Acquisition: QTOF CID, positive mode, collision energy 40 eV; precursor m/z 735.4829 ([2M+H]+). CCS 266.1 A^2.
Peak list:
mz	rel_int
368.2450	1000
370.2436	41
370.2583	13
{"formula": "C21H29N5O", "fragments": "368.2450 C21H30N5O+"}
